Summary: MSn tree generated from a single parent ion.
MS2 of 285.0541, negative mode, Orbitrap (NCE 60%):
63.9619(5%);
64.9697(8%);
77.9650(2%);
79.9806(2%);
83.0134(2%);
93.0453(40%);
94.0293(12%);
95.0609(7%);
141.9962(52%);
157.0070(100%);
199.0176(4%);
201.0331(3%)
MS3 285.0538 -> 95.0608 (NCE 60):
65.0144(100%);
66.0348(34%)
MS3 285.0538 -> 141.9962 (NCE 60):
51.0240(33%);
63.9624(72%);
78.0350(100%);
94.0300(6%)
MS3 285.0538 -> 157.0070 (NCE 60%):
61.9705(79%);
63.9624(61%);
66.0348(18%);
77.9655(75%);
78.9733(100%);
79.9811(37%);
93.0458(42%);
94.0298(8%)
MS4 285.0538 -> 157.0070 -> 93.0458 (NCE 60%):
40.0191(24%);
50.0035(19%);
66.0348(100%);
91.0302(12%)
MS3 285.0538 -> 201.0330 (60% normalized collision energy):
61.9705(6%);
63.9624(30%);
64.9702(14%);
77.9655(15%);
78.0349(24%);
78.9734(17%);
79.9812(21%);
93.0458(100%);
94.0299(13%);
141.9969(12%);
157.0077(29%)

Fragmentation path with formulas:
C11H13N2O5S- -(C6H9NO3)-> C5H4NO2S-
C11H13N2O5S- -(C6H8O3)-> C5H5N2O2S-
C11H13N2O5S- -(C4H4O2)-> C7H9N2O3S-
Question: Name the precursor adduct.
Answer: [M-H]-
Question: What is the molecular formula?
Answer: C11H14N2O5S
Question: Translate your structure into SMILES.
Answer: O=C(O)CC1CN(S(=O)(=O)c2cccnc2)CCO1
